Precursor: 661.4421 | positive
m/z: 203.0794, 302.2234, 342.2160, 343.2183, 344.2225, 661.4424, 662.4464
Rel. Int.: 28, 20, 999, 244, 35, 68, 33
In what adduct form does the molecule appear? [2M+Na]+. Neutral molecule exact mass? 319.2260. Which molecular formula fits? C18H29N3O2. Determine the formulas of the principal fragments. 342.2160 C18H29N3NaO2+. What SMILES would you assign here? Cn1nc(C(=O)N(CCO)CC2CCCCC2)c2c1CCCC2. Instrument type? Bruker timsTOF Pro 2. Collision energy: stepped 20/40/60 eV. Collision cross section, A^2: 264.6.
